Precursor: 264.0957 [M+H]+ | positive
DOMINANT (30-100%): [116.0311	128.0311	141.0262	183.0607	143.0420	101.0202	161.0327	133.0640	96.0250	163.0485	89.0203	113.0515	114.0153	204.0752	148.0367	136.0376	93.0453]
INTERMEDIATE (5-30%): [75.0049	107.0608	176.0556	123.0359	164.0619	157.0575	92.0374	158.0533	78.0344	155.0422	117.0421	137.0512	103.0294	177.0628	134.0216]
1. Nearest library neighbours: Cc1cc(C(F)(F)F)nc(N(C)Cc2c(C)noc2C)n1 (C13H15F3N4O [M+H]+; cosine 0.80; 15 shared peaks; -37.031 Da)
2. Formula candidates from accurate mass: C11H16F2NO2P (-0.9 ppm), C10H12F3N3O2 (+1.0 ppm), C12H16ClF2NO (-1.6 ppm), C7H13F4N3O3 (-3.3 ppm), C13H11F2N3O (+5.3 ppm); 17 CHNOPSFCl formulas within 10 ppm
3. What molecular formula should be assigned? C10H12F3N3O2
4. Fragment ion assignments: 163.0485 C6H6F3N2+, 161.0327 C6H4F3N2+, 143.0420 C6H5F2N2+, 141.0262 C6H3F2N2+, 128.0311 C6H4F2N+
5. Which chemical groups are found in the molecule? carboxylic acid, pyrimidine, trifluoromethyl
6. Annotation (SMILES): Cc1cc(C(F)(F)F)nc(N(C)CCC(=O)O)n1
7. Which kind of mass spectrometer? Bruker timsTOF Pro 2
8. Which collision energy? 60 eV
9. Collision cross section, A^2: 151.8
